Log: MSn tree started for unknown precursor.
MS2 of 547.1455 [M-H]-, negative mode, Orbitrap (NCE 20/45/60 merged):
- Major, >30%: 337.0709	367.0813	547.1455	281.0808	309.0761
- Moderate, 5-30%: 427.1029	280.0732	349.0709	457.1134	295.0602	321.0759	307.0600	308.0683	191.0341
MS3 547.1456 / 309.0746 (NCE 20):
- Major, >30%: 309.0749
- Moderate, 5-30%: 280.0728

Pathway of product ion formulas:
C26H27O13-, minus C8H14O8 gives C18H13O5-
1. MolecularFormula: C26H28O13
2. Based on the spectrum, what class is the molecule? Flavonoids / Flavonoid glycosides
3. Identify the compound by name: Chrysin 6-C-glucoside 8-C-arabinoside
4. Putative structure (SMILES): O=c1cc(-c2ccccc2)oc2c(C3OCC(O)C(O)C3O)c(O)c(C3OC(CO)C(O)C(O)C3O)c(O)c12
